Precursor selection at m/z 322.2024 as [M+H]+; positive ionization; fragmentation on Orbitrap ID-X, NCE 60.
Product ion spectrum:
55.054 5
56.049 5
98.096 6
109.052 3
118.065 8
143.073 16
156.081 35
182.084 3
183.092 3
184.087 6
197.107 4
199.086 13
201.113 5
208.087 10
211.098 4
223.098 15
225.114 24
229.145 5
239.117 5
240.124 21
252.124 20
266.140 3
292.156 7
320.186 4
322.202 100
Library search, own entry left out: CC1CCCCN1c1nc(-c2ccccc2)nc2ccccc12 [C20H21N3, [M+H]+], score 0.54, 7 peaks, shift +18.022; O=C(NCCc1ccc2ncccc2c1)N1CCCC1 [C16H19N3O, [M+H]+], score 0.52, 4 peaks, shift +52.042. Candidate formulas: C11H24F5N5 (-0.2 ppm), C19H23N5 (-0.7 ppm), C16H32FNS2 (-2.8 ppm); 8 CHNOPSFCl formulas within 5 ppm. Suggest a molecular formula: C19H23N5. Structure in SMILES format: Cc1nnc(N2CCC(C)CC2)c2nn(-c3ccccc3)c(C)c12.
